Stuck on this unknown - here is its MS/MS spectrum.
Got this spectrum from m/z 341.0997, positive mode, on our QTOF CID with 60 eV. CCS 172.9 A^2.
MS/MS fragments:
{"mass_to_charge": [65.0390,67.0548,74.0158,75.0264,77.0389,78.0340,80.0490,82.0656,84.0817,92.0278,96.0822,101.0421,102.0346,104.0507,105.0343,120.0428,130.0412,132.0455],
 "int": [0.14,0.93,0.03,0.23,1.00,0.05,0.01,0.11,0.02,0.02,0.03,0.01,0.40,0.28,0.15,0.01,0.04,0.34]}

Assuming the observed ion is [M+H]+, M is 341.0997 - 1.0073 = 340.0924 Da.
Candidates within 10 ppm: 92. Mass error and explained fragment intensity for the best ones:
C15H18ClFN4S -0.1 ppm, 100%
C10H15F3N6O2S -1.5 ppm, 100%
C13H14F2N6OS +1.9 ppm, 100%
C15H20N2O3S2 +2.6 ppm, 100%
Tie-break: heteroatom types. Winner C15H20N2O3S2 (+2.6 ppm, RDBE 7); runner-up C15H18ClFN4S needs more element kinds.
Fragment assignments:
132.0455 C8H6NO+, loss of C7H15NO2S2
104.0507 C7H6N+, loss of C8H15NO3S2
102.0346 C7H4N+, loss of C8H17NO3S2
82.0656 C5H8N+, loss of C10H13NO3S2
77.0389 C6H5+, loss of C9H16N2O3S2; phenyl
75.0264 C3H7S+, loss of C12H14N2O3S
67.0548 C5H7+, loss of C10H14N2O3S2
65.0390 C5H5+, loss of C10H16N2O3S2
Everything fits n1oc2ccccc2c1CS(=O)(=O)NC1CCC(SCC)C1, a C15H20N2O3S2 molecule.
